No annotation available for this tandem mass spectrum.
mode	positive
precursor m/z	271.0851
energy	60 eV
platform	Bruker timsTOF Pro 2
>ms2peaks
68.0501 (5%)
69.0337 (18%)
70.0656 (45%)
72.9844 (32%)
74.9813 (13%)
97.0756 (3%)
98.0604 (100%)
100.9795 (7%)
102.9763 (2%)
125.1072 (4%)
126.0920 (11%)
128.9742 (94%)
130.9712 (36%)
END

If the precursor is [M+H]+, then M = 271.0851 - 1.0073 = 270.0778 Da.
Candidate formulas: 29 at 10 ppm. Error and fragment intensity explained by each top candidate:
C12H15ClN2O3 +2.6 ppm, 86%
C11H15N2O4P +3.3 ppm, 86%
C8H13F3N4OS +5.9 ppm, 85%
In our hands C12H15ClN2O3 and C11H15N2O4P covered the product ions equally; we went with C12H15ClN2O3 (+2.6 ppm, RDBE 6).
Taking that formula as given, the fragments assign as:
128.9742 C5H2ClO2+, loss of C7H14N2O
98.0604 C5H8NO+, loss of C7H8ClNO2
72.9844 C3H2Cl+, loss of C9H14N2O3
70.0656 C4H8N+, loss of C8H8ClNO3; pyrrolinium (proline/pyrrolidine immonium)
69.0337 C4H5O+, loss of C8H11ClN2O2
Taken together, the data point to Clc1ccc(C(=O)NCCCN2CCCC2=O)o1 (C12H15ClN2O3).
